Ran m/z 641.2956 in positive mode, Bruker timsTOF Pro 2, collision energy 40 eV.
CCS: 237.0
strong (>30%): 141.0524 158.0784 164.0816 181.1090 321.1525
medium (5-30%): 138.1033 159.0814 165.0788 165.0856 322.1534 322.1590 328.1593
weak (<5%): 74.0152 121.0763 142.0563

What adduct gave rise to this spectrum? [2M+H]+
Anyone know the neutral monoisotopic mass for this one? 320.1449
Major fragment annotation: 321.1525 C16H19F2N4O+; 164.0816 C8H10N3O+
What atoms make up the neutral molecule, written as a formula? C16H18F2N4O
Double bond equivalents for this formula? 9
What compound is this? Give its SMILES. CC(NC(=O)NC1CCc2cn[nH]c2C1)c1c(F)cccc1F
